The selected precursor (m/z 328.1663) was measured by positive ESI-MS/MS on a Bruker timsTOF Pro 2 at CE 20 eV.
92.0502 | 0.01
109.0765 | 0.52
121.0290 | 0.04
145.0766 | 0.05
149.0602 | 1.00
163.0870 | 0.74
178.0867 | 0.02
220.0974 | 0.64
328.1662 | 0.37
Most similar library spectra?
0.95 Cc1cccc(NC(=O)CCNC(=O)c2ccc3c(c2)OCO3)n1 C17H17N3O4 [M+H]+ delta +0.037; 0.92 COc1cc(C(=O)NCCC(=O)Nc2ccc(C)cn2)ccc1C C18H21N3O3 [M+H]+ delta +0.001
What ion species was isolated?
[M+H]+
Which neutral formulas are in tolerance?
C15H22FN3O4 (-1.3 ppm), C18H21N3O3 (+2.2 ppm), C15H25ClF3NO (+4.1 ppm); 36 CHNOPSFCl formulas within 10 ppm
Anyone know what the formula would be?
C18H21N3O3
Functional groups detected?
amide, benzene ring, pyridine
Elucidated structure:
CCOc1ccc(C(=O)NCCC(=O)Nc2ccc(C)cn2)cc1
